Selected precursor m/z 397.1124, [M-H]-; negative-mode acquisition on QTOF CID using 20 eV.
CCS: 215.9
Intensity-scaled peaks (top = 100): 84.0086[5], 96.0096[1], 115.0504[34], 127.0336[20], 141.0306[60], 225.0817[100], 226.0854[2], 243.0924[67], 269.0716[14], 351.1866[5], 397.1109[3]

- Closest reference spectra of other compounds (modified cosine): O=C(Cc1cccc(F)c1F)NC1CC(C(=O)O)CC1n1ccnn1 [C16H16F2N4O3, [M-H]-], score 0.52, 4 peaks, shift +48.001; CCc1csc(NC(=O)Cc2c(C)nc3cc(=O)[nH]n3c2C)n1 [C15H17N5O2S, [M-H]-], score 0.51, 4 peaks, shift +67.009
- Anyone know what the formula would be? C15H22N6O3S2
- Major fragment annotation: 243.0924 C9H15N4O2S-, 225.0817 C9H13N4OS-, 141.0306 C5H5N2O3-, 127.0336 C5H7N2S-, 115.0504 C4H7N2O2-
- Elucidated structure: Cc1sc(NC(=O)NCC(O)CNC(=O)Nc2nc(C)c(C)s2)nc1C
